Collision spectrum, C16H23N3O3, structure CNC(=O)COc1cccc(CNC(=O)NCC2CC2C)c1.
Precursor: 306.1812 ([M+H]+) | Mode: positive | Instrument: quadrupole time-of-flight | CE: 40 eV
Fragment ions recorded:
69.070(6) C5H9+
77.038(6) C6H5+
86.096(8) C5H12N+
91.054(29) C7H7+
93.070(24) C7H9+
107.049(58) C7H7O+
119.049(2) C8H7O+
121.065(100) C8H9O+
149.060(5) C9H9O2+
162.055(11) C9H8NO2+
178.087(48) C10H12NO2+
CCS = 169.3
